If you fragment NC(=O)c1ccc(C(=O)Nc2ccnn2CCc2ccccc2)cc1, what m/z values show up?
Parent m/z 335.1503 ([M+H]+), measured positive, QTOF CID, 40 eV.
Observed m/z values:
mz,intensity
213.077,7
148.040,9
105.070,100
103.055,10
79.054,11
77.039,9
CCS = 183.9
